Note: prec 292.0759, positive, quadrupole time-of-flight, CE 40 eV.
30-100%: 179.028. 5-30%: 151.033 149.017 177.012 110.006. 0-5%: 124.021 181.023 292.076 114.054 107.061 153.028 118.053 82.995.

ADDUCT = [M+H]+
FORMULA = C13H13N3O3S
SMILES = Cc1nsc2ncc(C(=O)N3CCC(C(=O)O)C3)cc12
